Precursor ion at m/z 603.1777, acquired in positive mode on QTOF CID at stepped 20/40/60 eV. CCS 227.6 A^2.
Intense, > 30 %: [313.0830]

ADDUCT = [2M+Na]+
FORMULA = C14H15ClN4O
